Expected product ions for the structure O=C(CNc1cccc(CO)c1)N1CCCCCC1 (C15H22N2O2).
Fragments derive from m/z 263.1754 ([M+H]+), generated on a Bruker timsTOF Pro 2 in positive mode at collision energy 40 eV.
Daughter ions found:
**s [>30%]** 136.077
**m [5-30%]** 89.039 / 91.055 / 98.097 / 100.113 / 106.066 / 119.074
**w [<5%]** 79.054 / 118.066
Collision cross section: 166.1
